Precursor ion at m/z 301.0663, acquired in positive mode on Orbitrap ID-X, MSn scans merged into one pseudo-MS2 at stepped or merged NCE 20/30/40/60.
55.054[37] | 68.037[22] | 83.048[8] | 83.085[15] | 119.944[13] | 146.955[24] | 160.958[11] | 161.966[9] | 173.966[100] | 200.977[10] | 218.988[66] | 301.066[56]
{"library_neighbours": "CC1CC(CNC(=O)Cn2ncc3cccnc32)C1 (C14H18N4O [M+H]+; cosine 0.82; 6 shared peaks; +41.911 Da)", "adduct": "[M+H]+", "formula": "C11H17BrN4O", "precursor_ion": "C11H18BrN4O+", "fragments": "218.988 C5H8BrN4O+, 200.977 C5H6BrN4+, 173.966 C4H5BrN3+, 161.966 C3H5BrN3+, 160.958 C3H4BrN3+, 146.955 C3H4BrN2+, 83.085 C6H11+, 55.054 C4H7+", "smiles": "Nc1nn(CC(=O)NC2CCCCC2)cc1Br"}
